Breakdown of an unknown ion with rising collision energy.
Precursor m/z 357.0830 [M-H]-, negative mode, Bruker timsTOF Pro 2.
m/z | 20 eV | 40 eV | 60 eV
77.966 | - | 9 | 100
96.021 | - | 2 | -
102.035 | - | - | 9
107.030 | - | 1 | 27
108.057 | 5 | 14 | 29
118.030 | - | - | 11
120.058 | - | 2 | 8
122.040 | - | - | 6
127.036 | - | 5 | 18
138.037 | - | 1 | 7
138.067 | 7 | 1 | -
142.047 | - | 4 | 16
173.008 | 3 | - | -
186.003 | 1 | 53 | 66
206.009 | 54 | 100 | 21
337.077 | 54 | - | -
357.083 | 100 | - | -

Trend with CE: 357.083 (C14H15F2N4O3S-) dominant early, 77.966 (NO2S-) dominant late.
Fragments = 337.077 C14H14FN4O3S-; 206.009 C7H6F2NO2S-; 186.003 C7H5FNO2S-; 127.036 C7H5F2-; 108.057 C5H6N3-; 107.030 C7H4F-; 77.966 NO2S-
Formula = C14H16F2N4O3S
Smiles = Cc1cc(S(=O)(=O)NCC2CCOC2c2ncn[nH]2)c(F)cc1F
Name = 2,4-difluoro-5-methyl-N-{[(2S,3S)-2-(1H-1,2,4-triazol-5-yl)oxolan-3-yl]methyl}benzene-1-sulfonamide
